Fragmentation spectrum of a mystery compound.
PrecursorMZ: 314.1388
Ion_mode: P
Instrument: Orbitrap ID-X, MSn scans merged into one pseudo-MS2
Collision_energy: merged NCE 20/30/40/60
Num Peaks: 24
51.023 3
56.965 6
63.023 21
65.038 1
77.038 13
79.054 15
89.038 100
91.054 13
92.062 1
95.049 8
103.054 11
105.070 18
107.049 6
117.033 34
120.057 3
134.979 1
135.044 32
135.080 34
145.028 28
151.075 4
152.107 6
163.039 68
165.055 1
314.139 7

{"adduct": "[M+H]+", "neutral_mass": "313.1314", "precursor_ion": "C18H20NO4+", "fragments": "163.039 C9H7O3+; 135.080 C9H11O+; 135.044 C8H7O2+; 117.033 C8H5O+; 89.038 C7H5+", "formula": "C18H19NO4", "class": "Benzenoids > Phenols", "smiles": "COc1ccc(CCNC(=O)C=Cc2ccc(O)c(O)c2)cc1", "name": "N-Caffeoyl O-methyltyramine"}
